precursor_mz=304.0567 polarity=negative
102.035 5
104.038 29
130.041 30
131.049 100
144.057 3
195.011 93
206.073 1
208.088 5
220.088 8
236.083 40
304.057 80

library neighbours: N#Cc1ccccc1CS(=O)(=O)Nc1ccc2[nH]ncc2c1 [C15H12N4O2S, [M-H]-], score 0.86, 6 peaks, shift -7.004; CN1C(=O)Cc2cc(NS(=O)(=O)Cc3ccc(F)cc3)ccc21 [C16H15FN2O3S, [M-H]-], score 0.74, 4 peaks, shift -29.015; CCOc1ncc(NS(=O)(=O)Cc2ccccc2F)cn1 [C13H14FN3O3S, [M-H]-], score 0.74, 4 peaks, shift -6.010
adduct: [M-H]-
formula: C14H12FN3O2S
fragments: 195.011 C7H5N3O2S-; 130.041 C7H4N3-; 102.035 C7H4N-
smiles: O=S(=O)(Cc1ccccc1F)Nc1ccc2[nH]ncc2c1
instrument: Bruker timsTOF Pro 2
collision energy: 20/40/60 eV combined
ccs: 166.4
